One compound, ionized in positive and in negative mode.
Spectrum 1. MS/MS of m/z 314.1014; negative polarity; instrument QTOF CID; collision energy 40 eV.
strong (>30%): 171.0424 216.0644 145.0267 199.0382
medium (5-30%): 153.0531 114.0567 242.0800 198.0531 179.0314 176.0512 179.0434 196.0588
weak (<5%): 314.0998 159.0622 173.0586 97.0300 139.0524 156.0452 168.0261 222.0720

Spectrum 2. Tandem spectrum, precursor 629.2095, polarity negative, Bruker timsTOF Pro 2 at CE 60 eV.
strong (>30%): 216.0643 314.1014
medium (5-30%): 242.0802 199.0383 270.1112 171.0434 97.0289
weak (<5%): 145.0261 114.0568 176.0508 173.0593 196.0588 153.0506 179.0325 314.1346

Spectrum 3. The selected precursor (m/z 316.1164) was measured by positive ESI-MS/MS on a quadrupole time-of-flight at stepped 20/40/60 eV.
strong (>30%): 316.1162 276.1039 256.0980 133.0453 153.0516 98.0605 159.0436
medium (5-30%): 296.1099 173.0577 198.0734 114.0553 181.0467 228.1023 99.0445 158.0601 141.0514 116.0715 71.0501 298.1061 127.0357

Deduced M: 315.1087 from 314.1014 as [M-H]-; 315.1084 from 629.2095 as [2M-H]-; 315.1091 from 316.1164 as [M+H]+.
Question: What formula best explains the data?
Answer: C15H16F3NO3
Question: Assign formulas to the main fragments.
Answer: from the [M-H]- precursor, 216.0644 C10H9F3NO-, 199.0382 C10H6F3O-, 171.0424 C9H6F3-, 145.0267 C7H4F3-, 114.0567 C5H8NO2-
Question: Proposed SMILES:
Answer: c1(CCC(=O)NC2CC(C(=O)O)C2)cccc(C(F)(F)F)c1
Question: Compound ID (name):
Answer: (1s,3s)-3-{3-[3-(trifluoromethyl)phenyl]propanamido}cyclobutane-1-carboxylic acid
